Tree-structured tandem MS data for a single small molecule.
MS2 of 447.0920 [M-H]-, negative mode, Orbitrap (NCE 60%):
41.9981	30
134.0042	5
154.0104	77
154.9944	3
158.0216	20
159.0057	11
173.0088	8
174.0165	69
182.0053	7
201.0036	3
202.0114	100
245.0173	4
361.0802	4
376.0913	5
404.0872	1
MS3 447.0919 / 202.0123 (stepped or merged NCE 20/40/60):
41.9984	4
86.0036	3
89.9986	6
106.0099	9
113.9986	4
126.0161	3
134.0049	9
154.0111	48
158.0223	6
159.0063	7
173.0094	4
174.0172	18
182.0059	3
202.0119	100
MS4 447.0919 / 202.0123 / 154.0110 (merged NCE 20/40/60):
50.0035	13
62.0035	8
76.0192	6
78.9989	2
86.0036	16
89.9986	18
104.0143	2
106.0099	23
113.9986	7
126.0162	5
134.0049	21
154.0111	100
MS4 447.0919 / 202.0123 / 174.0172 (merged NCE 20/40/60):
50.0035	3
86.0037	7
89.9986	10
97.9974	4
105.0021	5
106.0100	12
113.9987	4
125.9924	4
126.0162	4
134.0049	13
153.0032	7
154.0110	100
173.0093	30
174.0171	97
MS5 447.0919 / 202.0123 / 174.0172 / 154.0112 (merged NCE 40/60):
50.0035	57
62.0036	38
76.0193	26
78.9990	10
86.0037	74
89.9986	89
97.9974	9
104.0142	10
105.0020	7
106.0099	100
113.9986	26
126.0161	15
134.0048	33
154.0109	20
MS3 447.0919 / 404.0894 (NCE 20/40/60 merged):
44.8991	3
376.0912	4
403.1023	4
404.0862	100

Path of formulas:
C20H14F3N4O5-, minus C12H11N3O3 gives C8H3F3NO2-, minus CHFO gives C7H2F2NO-
C20H14F3N4O5-, minus C12H11N3O3 gives C8H3F3NO2-, minus CO gives C7H3F3NO-, minus FH gives C7H2F2NO-
C20H14F3N4O5-, minus CHNO gives C19H13F3N3O4-
Q: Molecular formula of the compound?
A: C20H15F3N4O5
Q: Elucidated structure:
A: CC1(c2ccc(CNC(=O)c3cc4c(C(F)(F)F)cc(=O)[nH]c4o3)cc2)NC(=O)NC1=O
